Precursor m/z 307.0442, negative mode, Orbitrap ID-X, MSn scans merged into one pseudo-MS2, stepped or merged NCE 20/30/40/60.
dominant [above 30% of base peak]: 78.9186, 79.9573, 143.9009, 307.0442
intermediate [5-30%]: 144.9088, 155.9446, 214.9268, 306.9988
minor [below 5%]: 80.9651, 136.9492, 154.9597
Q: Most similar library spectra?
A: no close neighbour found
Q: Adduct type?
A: [M-H]-
Q: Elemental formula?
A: C14H17BrN2O
Q: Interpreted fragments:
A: 155.9446 C5H3BrN-; 78.9186 Br-
Q: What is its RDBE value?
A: 7
Q: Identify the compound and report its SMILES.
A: O=C(NCCC1=CCCCC1)c1cncc(Br)c1
